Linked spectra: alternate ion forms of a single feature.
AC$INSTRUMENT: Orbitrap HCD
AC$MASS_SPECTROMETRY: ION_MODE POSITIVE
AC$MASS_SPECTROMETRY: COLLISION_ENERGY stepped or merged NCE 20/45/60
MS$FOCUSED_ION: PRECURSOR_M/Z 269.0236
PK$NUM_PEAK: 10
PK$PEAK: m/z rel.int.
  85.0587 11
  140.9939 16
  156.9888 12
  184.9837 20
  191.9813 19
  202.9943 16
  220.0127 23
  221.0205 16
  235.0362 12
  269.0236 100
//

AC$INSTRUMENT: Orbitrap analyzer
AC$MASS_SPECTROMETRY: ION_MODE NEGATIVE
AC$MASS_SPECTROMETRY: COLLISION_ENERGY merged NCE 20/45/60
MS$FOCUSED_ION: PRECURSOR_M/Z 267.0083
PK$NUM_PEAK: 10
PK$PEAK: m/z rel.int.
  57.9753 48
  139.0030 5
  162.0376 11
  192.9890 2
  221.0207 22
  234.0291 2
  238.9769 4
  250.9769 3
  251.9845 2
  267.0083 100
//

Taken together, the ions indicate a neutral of 268.0163 from 269.0236 as [M+H]+; 268.0156 from 267.0083 as [M-H]-.
- Formula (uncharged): C11H12N2S3
- Annotate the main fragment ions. from the [M+H]+ precursor, 221.0205 C10H9N2S2+, 220.0127 C10H8N2S2+, 191.9813 C8H4N2S2+
- Proposed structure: CSc1nc2sc3c(c2c(=S)[nH]1)CCCC3
